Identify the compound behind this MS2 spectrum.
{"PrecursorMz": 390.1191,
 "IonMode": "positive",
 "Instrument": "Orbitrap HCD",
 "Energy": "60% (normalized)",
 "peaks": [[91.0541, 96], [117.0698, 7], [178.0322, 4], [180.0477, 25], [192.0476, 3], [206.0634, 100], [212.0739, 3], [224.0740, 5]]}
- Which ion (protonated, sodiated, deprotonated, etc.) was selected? [M+H]+
- Uncharged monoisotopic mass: 389.1119
- Main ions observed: 224.0740 C11H14NO2S+, 212.0739 C10H14NO2S+, 206.0634 C11H12NOS+, 192.0476 C10H10NOS+, 180.0477 C9H10NOS+, 178.0322 C9H8NOS+, 91.0541 C7H7+
- Notable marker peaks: 91.0541 = benzyl/tropylium
- Formula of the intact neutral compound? C20H23NO3S2
- Rings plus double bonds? 10
- State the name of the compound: methyl 2-{[2-(benzylsulfanyl)propanoyl]amino}-4,5,6,7-tetrahydro-1-benzothiophene-3-carboxylate
- What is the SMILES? COC(=O)c1c(NC(=O)C(C)SCc2ccccc2)sc2c1CCCC2
